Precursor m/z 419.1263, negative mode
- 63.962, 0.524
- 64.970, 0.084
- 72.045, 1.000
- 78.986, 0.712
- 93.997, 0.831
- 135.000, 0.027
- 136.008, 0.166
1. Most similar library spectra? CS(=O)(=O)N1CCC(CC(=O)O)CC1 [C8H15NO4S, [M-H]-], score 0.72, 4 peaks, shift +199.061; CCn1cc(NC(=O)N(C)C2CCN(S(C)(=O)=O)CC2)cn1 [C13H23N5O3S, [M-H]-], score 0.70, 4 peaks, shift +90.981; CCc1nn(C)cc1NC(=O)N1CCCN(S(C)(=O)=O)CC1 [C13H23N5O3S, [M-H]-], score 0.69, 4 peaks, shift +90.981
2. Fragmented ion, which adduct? [M-H]-
3. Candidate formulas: C22H25ClO6 (-0.9 ppm), C18H23F3N2O4S (+1.2 ppm), C21H22F6S (-2.5 ppm), C15H30ClO9P (+4.7 ppm); 103 CHNOPSFCl formulas within 5 ppm
4. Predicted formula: C18H23F3N2O4S
5. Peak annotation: 136.008 C3H6NO3S-; 93.997 CH4NO2S-; 78.986 CH3O2S-; 72.045 C3H6NO-; 64.970 HO2S-; 63.962 O2S-
6. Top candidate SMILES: S(=O)(=O)(CC(=O)NC)C1CCN(C(=O)CCc2ccc(C(F)(F)F)cc2)CC1
7. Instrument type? Orbitrap ID-X
8. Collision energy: 60% (normalized)
